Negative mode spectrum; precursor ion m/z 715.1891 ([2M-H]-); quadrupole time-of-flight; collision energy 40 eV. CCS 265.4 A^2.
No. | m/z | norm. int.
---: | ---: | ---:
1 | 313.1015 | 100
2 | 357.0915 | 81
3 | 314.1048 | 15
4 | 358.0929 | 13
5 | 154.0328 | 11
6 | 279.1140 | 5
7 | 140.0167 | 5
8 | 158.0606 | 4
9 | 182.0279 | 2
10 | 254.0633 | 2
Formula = C18H18N2O4S
Smiles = CC(=O)NCc1ccc(C(=O)N2Cc3ccccc3CC2C(=O)O)s1
